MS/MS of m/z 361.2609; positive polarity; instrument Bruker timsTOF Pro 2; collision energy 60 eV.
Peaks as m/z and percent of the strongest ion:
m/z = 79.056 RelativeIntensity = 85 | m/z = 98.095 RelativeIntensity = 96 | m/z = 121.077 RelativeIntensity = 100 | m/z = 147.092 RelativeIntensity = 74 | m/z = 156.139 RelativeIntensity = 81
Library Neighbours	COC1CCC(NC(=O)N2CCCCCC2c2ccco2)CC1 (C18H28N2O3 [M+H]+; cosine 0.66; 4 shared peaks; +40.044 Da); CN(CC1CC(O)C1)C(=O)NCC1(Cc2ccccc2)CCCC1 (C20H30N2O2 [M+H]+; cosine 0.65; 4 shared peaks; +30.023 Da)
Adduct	[M+H]+
Formula	C20H32N4O2
Fragments	156.139 C9H18NO+; 147.092 C9H11N2+; 121.077 C7H9N2+; 98.095 C6H12N+
Smiles	CC(O)CN1CCC(CN(C)C(=O)c2cc(N3CCCC3)ccn2)CC1
Name	N-{[1-(2-hydroxypropyl)piperidin-4-yl]methyl}-N-methyl-4-(pyrrolidin-1-yl)pyridine-2-carboxamide
